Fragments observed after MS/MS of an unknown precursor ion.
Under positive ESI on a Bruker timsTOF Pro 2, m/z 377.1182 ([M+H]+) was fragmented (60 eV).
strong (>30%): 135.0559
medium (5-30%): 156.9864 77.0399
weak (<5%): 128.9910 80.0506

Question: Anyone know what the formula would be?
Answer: C18H18ClFN4O2
Question: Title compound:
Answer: 1-(2-chloro-6-fluorobenzoyl)-4-{1H,4H,5H,6H-cyclopenta[c]pyrazole-3-carbonyl}piperazine
Question: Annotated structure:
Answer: c1ccc(Cl)c(C(=O)N2CCN(C(=O)c3n[nH]c4c3CCC4)CC2)c1F
